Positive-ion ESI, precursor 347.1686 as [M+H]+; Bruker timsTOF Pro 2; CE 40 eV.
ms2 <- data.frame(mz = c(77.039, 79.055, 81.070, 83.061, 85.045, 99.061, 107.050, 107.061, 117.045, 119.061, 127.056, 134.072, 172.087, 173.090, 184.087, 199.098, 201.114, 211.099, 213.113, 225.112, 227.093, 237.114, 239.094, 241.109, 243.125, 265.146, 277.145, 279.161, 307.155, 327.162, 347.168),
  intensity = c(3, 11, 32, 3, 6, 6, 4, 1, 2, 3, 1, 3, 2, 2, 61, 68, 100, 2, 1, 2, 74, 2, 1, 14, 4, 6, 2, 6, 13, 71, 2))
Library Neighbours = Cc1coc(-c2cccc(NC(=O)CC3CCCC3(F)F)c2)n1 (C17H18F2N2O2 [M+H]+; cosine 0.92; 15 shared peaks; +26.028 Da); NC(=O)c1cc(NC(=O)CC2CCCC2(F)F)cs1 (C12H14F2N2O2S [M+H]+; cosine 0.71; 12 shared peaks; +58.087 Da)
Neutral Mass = 346.1605
Formula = C18H20F2N4O
Fragments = 327.162 C18H20FN4O+; 227.093 C12H11N4O+; 201.114 C11H13N4+
Smiles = O=C(CC1CCCC1(F)F)Nc1cccc(-c2nc(C3CC3)n[nH]2)c1
